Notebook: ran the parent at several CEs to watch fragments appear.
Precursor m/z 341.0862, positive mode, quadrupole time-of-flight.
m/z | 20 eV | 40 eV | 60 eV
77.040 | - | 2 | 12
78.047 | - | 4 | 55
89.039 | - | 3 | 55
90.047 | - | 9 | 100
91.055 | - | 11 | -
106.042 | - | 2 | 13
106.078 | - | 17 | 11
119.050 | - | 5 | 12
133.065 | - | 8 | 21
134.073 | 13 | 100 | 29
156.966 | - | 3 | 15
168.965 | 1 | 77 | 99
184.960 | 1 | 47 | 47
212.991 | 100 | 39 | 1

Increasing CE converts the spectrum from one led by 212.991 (C9H10BrO+) to one led by 90.047 (C7H6+).
1. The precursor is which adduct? [M+H]+
2. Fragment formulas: 212.991 C9H10BrO+, 184.960 C7H6BrO+, 168.965 C7H6Br+, 156.966 C6H6Br+, 134.073 C9H10O+, 133.065 C9H9O+, 119.050 C8H7O+, 106.078 C8H10+
3. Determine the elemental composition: C15H21BrN2O2
4. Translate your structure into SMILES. CCOc1ccc(Br)cc1CN(C(=O)C(C)N)C1CC1
